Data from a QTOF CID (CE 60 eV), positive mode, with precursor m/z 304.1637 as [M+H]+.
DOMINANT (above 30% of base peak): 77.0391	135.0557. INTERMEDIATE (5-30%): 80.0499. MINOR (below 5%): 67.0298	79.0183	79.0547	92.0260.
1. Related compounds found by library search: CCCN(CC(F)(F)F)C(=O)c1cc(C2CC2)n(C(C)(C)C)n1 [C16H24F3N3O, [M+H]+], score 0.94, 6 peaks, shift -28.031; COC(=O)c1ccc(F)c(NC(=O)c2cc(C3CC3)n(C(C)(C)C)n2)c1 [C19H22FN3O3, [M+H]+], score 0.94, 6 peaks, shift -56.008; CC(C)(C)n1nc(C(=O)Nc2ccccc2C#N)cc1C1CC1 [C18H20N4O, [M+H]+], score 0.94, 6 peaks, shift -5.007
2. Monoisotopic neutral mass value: 303.1558
3. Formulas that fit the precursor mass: C11H21F4N3O2 (-1.9 ppm), C14H20F3N3O (+1.9 ppm), C11H21N5O5 (+7.1 ppm); 22 CHNOPSFCl formulas within 10 ppm
4. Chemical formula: C14H20F3N3O
5. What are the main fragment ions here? 135.0557 C7H7N2O+
6. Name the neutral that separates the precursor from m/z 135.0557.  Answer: C7H14F3N
7. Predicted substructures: amide, pyrazole, trifluoromethyl
8. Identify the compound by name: 5-cyclopropyl-N-(1,1,1-trifluoro-4,4-dimethylpentan-2-yl)-1H-pyrazole-3-carboxamide
9. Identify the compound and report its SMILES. CC(C)(C)CC(NC(=O)c1cc(C2CC2)[nH]n1)C(F)(F)F
